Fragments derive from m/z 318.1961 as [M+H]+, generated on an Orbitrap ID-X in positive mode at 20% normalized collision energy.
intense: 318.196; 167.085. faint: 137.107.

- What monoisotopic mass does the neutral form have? 317.1892
- Formula: C21H23N3
- Fragment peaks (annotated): 167.085 C13H11+
- Output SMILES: Cc1cnn(CC2CN(C(c3ccccc3)c3ccccc3)C2)c1
- What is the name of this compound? 1-{[1-(diphenylmethyl)azetidin-3-yl]methyl}-4-methyl-1H-pyrazole
